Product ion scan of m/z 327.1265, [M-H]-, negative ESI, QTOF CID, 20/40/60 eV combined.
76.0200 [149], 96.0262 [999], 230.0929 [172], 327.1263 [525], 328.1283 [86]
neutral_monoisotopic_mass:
328.1336
Formulas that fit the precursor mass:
C9H19ClF2N8O (-0.2 ppm), C17H17FN4O2 (+0.7 ppm), C10H25N4O4PS (+1.1 ppm), C19H21ClN2O (-1.4 ppm), C12H18ClFN8 (+3.3 ppm); 50 CHNOPSFCl formulas within 10 ppm
Which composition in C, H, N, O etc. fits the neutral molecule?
C17H17FN4O2
Which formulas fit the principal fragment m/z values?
230.0929 C12H12N3O2-; 96.0262 C5H3FN-
SMILES:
CN1C(=O)CC(CNC(=O)c2ccncc2F)C1c1ccncc1
